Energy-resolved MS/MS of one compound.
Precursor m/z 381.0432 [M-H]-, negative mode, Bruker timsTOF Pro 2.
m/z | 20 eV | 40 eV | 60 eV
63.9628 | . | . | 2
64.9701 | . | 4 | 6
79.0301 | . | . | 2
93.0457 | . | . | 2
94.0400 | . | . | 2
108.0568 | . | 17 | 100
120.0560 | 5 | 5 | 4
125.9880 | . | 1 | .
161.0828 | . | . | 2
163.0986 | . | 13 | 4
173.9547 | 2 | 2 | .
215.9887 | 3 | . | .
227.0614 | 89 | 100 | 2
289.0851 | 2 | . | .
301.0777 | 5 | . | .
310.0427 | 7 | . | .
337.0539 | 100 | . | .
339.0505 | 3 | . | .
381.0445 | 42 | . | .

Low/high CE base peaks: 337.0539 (C14H14ClN4O2S-) / 108.0568 (C5H6N3-).
fragments: 337.0539 C14H14ClN4O2S-, 227.0614 C8H11N4O2S-, 163.0986 C8H11N4-, 108.0568 C5H6N3-
formula: C15H15ClN4O4S
smiles: S(=O)(=O)(c1cc(Cl)cc(C(=O)O)c1)N1CCN(c2cnccn2)CC1
